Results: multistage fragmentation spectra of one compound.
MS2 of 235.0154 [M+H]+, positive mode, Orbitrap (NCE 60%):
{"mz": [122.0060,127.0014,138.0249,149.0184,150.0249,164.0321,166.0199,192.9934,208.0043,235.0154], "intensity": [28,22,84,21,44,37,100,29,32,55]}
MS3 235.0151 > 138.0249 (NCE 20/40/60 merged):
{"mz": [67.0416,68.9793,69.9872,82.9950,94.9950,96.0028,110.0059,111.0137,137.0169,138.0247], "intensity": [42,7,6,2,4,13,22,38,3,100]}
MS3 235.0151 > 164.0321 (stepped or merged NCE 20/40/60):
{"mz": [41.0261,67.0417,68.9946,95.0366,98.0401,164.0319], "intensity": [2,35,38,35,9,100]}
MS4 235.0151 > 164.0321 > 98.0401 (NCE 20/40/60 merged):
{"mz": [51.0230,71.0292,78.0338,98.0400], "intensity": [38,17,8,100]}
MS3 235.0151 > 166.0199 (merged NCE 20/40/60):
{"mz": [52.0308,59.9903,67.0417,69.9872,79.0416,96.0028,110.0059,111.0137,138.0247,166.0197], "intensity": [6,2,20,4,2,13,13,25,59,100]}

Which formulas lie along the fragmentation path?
C8H6F3N2OS+ -(C2F3O)-> C6H6N2S+
C8H6F3N2OS+ -(CF3)-> C7H6N2OS+
- Best-fit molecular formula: C8H5F3N2OS
- Compound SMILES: Nc1nc2ccc(OC(F)(F)F)cc2s1
- Name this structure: riluzole
